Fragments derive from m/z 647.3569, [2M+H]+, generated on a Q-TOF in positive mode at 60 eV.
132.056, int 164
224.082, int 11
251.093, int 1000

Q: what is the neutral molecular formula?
C18H21N5O
Assign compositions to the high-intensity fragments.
251.093 C14H11N4O+; 132.056 C7H6N3+
Calc. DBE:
11
Structure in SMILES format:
n1ccc2ncc(CNc3ccc(C(=O)N(CC)CC)cc3)cn12
